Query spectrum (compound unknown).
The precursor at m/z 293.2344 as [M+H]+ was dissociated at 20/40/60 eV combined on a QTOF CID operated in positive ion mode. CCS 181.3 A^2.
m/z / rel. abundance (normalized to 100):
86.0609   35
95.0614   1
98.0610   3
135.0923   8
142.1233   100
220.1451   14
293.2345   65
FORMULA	C16H28N4O
SMILES	CC(C)CNC(=O)CCCN1CCC(c2cnn(C)c2)C1
